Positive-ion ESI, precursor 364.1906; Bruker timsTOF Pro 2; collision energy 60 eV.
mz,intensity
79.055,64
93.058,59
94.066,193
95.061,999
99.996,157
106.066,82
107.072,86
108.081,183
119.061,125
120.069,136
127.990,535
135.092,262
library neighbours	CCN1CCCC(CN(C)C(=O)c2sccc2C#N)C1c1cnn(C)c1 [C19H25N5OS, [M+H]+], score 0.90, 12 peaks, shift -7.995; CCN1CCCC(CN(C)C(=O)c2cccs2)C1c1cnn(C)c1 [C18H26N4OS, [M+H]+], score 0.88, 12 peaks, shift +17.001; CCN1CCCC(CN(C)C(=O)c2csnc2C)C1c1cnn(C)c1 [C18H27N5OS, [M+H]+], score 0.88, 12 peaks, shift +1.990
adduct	[M+H]+
neutral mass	363.1826
formula	C18H26ClN5O
fragments	135.092 C8H11N2+, 127.990 C5H3ClNO+, 108.081 C7H10N+, 95.061 C5H7N2+, 94.066 C6H8N+
rdbe	8
smiles	CCN1CCCC(CN(C)C(=O)c2cc(Cl)c[nH]2)C1c1cnn(C)c1
